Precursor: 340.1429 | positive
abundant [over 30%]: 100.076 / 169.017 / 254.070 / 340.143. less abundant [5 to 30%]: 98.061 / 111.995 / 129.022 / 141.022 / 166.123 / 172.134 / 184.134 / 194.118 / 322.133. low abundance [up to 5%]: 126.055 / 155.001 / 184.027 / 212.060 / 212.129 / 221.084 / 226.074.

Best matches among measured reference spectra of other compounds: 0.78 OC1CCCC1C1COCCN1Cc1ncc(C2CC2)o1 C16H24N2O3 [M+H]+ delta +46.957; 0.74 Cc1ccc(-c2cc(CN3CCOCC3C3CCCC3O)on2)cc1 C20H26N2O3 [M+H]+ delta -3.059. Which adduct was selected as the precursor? [M+H]+. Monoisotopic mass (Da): 339.1350. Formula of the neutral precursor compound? C16H22ClN3O3. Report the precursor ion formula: C16H23ClN3O3+. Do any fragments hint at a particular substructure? 100.076 = methylene-morpholinium. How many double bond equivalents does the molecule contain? 7. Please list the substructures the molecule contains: amide, alcohol, tertiary amine, pyridine, morpholine, aryl chloride. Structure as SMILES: O=C(CN1CCOCC1C1CCCC1O)Nc1ccc(Cl)cn1. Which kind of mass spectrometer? Bruker timsTOF Pro 2. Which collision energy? stepped 20/40/60 eV. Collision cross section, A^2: 180.9.
